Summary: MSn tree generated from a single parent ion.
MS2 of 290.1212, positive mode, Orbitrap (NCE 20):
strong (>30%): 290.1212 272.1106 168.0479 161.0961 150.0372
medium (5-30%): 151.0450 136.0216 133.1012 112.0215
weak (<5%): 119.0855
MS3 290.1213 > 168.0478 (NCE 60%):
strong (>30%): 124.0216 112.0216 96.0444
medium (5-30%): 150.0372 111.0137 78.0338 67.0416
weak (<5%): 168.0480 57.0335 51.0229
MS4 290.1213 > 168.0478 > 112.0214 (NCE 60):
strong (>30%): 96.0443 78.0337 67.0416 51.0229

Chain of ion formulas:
C16H20NO2S+ -(C8H10O)-> C8H10NOS+ -(C3H4O)-> C5H6NS+
1. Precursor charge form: [M+H]+
2. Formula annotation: C16H19NO2S
3. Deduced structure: c1ccc(C)c(OCC(O)CSc2ccccn2)c1C
